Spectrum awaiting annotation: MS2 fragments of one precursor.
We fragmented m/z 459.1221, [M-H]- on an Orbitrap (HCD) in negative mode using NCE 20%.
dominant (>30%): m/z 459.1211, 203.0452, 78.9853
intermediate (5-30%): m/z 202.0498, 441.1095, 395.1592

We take [M-H]-, so the intact neutral weighs 459.1221 + 1.0073 = 460.1294 Da.
Mass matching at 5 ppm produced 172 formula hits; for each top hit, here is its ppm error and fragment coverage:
C16H25N6O6PS 0.0 ppm, 100%
C16H30F5O3PS2 -0.1 ppm, 100%
C17H25ClN6O5S -0.4 ppm, 100%
C22H24N2O7S -2.3 ppm, 100%
Tied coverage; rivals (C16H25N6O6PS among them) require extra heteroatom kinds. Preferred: C22H24N2O7S, -2.3 ppm, RDBE 12.
Proposed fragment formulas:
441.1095 C22H21N2O6S-, loss of water (H2O)
203.0452 C10H7N2O3-, loss of C12H16O4S
202.0498 C11H8NO3-, loss of C11H15NO4S
78.9853 CH3O2S-, loss of C21H20N2O5
Hit: Apremilast, C22H24N2O7S, CCOc1cc(C(CS(C)(=O)=O)N2C(=O)c3cccc(NC(C)=O)c3C2=O)ccc1OC
